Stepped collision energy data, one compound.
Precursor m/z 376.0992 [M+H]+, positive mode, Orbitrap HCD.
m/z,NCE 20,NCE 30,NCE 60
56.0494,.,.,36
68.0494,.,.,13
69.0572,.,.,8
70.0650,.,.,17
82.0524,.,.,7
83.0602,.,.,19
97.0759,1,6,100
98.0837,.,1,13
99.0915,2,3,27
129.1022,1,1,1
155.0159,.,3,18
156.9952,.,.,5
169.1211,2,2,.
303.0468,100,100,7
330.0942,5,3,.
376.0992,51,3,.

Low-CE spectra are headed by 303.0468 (C11H15N2O4S2+); high-CE spectra are headed by 97.0759 (C5H9N2+).
1. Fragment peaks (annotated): 303.0468 C11H15N2O4S2+; 99.0915 C5H11N2+; 98.0837 C5H10N2+; 97.0759 C5H9N2+; 83.0602 C4H7N2+; 70.0650 C4H8N+; 68.0494 C4H6N+; 56.0494 C3H6N+
2. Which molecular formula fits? C14H21N3O5S2
3. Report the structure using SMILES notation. CCNC(=O)CN1CCN(S(=O)(=O)c2cc(C(=O)O)sc2C)CC1
